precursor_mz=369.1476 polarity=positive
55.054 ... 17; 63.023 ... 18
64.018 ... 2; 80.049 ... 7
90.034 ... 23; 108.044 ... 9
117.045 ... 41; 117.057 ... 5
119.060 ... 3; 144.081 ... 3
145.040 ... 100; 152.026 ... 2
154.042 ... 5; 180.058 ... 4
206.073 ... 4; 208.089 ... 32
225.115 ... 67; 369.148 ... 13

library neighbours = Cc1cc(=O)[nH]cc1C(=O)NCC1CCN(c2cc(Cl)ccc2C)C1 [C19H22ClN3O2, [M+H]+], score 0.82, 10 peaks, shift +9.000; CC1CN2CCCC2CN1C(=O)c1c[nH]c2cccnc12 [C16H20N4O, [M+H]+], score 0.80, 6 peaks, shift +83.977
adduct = [M+H]+
formula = C20H21ClN4O
smiles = Cc1ccc(Cl)cc1N1CCC(CNC(=O)c2c[nH]c3ncccc23)C1
instrument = Orbitrap ID-X, MSn scans merged into one pseudo-MS2
collision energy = stepped or merged NCE 20/30/40/60
